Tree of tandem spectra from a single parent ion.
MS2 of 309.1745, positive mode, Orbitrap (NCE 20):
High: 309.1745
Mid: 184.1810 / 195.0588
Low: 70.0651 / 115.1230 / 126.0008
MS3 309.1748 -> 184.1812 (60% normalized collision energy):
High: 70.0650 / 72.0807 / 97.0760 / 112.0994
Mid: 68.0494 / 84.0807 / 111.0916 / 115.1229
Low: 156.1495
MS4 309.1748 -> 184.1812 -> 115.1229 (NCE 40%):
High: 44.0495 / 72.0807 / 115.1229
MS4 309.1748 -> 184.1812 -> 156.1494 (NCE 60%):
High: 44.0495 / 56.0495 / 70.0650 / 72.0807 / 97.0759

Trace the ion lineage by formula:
C15H25N4OS+ -(C5H3NOS)-> C10H22N3+ -(C4H7N)-> C6H15N2+
C15H25N4OS+ -(C5H3NOS)-> C10H22N3+ -(C2H4)-> C8H18N3+
1. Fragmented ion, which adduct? [M+H]+
2. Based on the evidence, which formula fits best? C15H24N4OS
3. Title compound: 1-[3-(4-ethylpiperazin-1-yl)pyrrolidin-1-yl]-2-(1,3-thiazol-5-yl)ethan-1-one
4. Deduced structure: CCN1CCN(C2CCN(C(=O)Cc3cncs3)C2)CC1
